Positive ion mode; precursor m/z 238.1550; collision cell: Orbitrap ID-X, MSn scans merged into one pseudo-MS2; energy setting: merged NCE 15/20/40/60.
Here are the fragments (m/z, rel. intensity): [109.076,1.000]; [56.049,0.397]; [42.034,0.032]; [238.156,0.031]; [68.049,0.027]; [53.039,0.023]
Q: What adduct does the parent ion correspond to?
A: [M+H]+
Q: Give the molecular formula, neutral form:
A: C12H19N3O2
Q: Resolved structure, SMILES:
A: Cc1c(CN2CCCC(C(=O)O)C2)cnn1C
